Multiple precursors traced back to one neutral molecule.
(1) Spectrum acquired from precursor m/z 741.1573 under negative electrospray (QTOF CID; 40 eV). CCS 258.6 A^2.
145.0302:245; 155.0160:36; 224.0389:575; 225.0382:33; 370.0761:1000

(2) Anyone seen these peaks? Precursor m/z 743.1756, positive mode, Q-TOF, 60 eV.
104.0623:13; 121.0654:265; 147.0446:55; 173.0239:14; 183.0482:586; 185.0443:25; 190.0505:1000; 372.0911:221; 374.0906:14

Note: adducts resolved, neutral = 371.0823 from 741.1573 as [2M-H]-; 371.0842 from 743.1756 as [2M+H]+.
Molecular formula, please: C19H17NO5S
Assign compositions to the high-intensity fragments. from the [2M+H]+ precursor, 372.0911 C19H18NO5S+, 190.0505 C10H8NO3+, 183.0482 C9H11O2S+, 147.0446 C9H7O2+
What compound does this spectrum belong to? N-[1-(4-methanesulfonylphenyl)ethyl]-4-oxo-4H-chromene-2-carboxamide
What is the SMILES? CC(NC(=O)c1cc(=O)c2ccccc2o1)c1ccc(S(C)(=O)=O)cc1
